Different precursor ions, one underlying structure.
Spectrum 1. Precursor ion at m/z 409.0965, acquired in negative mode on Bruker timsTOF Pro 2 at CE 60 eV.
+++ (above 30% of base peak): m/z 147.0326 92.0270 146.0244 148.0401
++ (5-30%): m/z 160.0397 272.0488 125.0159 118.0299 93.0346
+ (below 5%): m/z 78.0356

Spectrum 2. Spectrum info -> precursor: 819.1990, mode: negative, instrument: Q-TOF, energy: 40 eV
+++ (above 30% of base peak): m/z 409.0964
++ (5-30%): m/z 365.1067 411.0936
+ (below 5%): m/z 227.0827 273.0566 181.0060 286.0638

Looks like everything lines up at 410.1038 from 409.0965 as [M-H]-, 410.1031 from 819.1990 as [2M-H]- neutral.
Formula: C22H19ClN2O4
Fragments: from the [2M-H]- precursor, 409.0964 C22H18ClN2O4-; 365.1067 C21H18ClN2O2-
Smiles: c1ccc(OCc2cccnc2)cc1C(=O)NC(Cc1cccc(Cl)c1)C(=O)O
